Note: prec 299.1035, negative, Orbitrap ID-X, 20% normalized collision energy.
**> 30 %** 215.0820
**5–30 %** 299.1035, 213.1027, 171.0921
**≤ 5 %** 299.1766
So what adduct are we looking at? [M-H]-. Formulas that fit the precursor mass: C16H16N2O4 (-0.8 ppm), C13H17FN2O5 (-4.6 ppm), C9H13F5N6 (-4.7 ppm); 20 CHNOPSFCl formulas within 5 ppm. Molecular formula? C16H16N2O4. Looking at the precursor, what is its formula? C16H15N2O4-. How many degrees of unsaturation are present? 10. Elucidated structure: O=c1oc(C)cc(O)c1C(C)=NNC(=O)c1cccc(C)c1. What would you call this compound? N'-[(1E)-1-(4-hydroxy-6-methyl-2-oxo-2H-pyran-3-yl)ethylidene]-3-methylbenzohydrazide.
